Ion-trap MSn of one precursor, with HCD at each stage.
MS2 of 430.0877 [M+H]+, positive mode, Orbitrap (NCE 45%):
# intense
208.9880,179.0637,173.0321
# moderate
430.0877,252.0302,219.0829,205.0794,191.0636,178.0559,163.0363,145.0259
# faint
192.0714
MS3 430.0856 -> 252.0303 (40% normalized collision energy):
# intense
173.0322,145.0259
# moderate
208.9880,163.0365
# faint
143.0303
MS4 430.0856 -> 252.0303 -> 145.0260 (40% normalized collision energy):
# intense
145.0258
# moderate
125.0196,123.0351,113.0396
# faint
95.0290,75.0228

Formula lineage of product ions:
C18H19F3N3O2S2+ -(C9H10N2S)-> C9H9F3NO2S+ -(C2H5NO2S)-> C7H4F3+
Question: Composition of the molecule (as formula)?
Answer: C18H18F3N3O2S2
Question: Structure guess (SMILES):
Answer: Cc1nn(CCNS(=O)(=O)c2cccc(C(F)(F)F)c2)c(C)c1-c1ccsc1
